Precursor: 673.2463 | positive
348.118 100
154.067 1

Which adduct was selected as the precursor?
[2M+Na]+
Assigned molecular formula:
C15H23N3OS2
Parent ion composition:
C30H46N6NaO2S4+
Structure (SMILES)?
CC(NC(=O)NCC1(C)CCCS1)c1csc(C2CC2)n1
Instrument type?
Bruker timsTOF Pro 2
CE:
40 eV
Collision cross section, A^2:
252.6
